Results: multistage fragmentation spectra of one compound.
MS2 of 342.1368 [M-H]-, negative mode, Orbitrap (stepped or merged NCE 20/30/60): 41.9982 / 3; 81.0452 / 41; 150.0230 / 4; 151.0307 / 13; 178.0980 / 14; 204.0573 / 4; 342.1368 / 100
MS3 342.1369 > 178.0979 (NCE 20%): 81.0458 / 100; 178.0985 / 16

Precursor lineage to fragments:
C17H17FN5O2- -(C8H5FN2O)-> C9H12N3O-
- State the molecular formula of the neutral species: C17H18FN5O2
- Structure, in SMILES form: Cn1cc(C(=O)NC2CCN(c3nc4c(F)cccc4o3)CC2)cn1
- Name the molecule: N-[1-(4-fluoro-1,3-benzoxazol-2-yl)piperidin-4-yl]-1-methyl-1H-pyrazole-4-carboxamide
